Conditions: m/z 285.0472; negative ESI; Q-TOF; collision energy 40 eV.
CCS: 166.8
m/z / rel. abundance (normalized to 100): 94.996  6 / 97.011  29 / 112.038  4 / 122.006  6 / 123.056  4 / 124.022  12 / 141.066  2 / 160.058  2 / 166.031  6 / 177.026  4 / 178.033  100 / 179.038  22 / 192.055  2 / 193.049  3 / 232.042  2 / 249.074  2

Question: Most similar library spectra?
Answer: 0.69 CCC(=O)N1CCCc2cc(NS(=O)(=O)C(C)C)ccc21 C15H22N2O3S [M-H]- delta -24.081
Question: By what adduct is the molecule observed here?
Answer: [M-H]-
Question: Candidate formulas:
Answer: C12H15ClN2O2S (+0.7 ppm), C10H11FN4O3S (+3.1 ppm), C9H16ClFN2O3S (-3.3 ppm), C7H16Cl2N6S (+3.7 ppm), C11H4F2N8 (+6.2 ppm); 49 CHNOPSFCl formulas within 10 ppm
Question: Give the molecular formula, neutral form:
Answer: C12H15ClN2O2S
Question: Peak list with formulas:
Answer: 178.033 C9H8NOS-, 124.022 C6H6NS-, 97.011 C5H5S-
Question: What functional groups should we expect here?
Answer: amide; lactam; thiophene; aryl chloride
Question: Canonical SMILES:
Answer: O=C1CCC(C(=O)NCCc2ccc(Cl)s2)CN1
Question: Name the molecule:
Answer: N-[2-(5-chlorothiophen-2-yl)ethyl]-6-oxopiperidine-3-carboxamide
